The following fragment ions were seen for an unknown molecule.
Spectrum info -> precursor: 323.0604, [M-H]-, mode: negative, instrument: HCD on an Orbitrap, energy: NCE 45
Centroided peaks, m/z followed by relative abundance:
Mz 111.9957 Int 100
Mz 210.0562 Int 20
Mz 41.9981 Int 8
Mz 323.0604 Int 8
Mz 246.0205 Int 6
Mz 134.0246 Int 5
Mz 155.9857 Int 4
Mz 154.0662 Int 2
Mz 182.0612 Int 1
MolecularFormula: C18H13ClN2O2. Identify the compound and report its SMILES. O=C(Nc1ccc(Oc2ccccc2)cc1)c1ccnc(Cl)c1.
